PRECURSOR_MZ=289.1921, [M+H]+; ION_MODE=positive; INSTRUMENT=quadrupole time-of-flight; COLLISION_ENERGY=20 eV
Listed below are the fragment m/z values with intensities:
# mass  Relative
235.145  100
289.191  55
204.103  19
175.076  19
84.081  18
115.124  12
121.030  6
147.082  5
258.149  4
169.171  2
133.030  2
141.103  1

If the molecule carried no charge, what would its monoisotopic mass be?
288.1838
Formula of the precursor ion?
C17H25N2O2+
Which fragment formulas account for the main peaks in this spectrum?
258.149 C16H20NO2+; 235.145 C13H19N2O2+; 204.103 C12H14NO2+; 175.076 C11H11O2+; 147.082 C10H11O+; 121.030 C7H5O2+; 115.124 C6H15N2+; 84.081 C5H10N+
Which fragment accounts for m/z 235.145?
C13H19N2O2+
Neutral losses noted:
CH5N (methylamine) to 258.149
Diagnostic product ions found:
84.081 = tetrahydropyridinium (piperidine type)
Write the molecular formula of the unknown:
C17H24N2O2
Rings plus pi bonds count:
7
Which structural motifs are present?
amide, secondary amine, benzene ring, piperidine
Which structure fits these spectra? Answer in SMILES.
CNC1CCCN(C(=O)c2ccccc2OCC2CC2)C1
Library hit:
1-[2-(cyclopropylmethoxy)benzoyl]-N-methylpiperidin-3-amine
